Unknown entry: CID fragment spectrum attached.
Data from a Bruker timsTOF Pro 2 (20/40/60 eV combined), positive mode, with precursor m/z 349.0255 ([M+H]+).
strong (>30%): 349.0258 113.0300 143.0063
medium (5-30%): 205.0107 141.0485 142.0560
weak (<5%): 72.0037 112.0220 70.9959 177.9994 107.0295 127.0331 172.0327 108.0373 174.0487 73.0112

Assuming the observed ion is [M+H]+, M is 349.0255 - 1.0073 = 348.0182 Da.
142 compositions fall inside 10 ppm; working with C13H14ClFN2O2S2 (+3.7 ppm; RDBE 7).
MS2 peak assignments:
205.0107 C6H9N2O2S2+, loss of C7H6ClF
177.9994 C5H8NO2S2+, loss of C8H7ClFN
143.0063 C7H5ClF+, loss of C6H10N2O2S2
112.0220 C5H6NS+, loss of C8H9ClFNO2S
Assign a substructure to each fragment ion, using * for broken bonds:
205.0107 *N(C)S(=O)(=O)c1sc(C)nc1C
177.9994 *S(=O)(=O)c1sc(C)nc1C
143.0063 *Cc1ccc(F)cc1Cl
112.0220 *c1sc(C)nc1C
Verdict: Cc1nc(C)c(S(=O)(=O)N(C)Cc2ccc(F)cc2Cl)s1 (formula C13H14ClFN2O2S2).
